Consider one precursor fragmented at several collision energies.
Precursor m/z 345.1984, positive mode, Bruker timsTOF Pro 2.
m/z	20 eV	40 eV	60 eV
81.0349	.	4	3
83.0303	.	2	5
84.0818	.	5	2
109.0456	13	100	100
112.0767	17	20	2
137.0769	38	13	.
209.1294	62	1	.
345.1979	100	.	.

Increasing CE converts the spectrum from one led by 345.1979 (C20H26FN2O2+) to one led by 109.0456 (C7H6F+).
Q: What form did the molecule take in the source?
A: [M+H]+
Q: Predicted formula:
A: C20H25FN2O2
Q: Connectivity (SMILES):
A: CCC(c1ccc(F)cc1)N1CCC(C(=O)NCc2ccco2)CC1
